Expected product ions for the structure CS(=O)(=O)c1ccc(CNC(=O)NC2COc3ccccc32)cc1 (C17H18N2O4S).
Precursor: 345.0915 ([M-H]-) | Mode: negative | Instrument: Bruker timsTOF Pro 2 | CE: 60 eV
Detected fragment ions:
78.987 = 0.101
93.036 = 0.188
119.051 = 0.357
133.052 = 0.147
154.009 = 1.000
171.059 = 0.096
180.014 = 0.378
Ion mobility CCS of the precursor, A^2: 177.1
